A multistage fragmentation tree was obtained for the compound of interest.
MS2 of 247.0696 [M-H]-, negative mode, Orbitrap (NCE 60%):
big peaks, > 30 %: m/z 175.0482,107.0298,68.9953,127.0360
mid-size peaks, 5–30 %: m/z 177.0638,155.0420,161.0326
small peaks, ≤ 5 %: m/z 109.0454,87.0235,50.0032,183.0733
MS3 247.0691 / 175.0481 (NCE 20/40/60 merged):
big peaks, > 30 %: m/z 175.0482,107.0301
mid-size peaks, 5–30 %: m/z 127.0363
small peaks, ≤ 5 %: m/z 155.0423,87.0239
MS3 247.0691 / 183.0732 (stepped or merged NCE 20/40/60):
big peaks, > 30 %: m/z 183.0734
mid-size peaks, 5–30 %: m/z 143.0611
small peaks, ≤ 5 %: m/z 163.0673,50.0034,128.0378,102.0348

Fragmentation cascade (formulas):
C10H10F3N2O2-, minus C3H4O2 gives C7H6F3N2-
C10H10F3N2O2-, minus CHFO2 gives C9H9F2N2-
formula	C10H11F3N2O2
smiles	CC(C(=O)O)n1nc(C(F)(F)F)cc1C1CC1
